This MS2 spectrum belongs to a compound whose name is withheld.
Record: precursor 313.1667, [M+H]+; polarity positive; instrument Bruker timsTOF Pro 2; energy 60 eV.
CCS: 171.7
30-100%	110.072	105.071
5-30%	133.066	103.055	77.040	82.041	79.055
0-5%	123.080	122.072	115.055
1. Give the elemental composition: C17H20N4O2
2. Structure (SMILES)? CN(Cc1nnc2n1CCC2)C(=O)C1CCOc2ccccc21
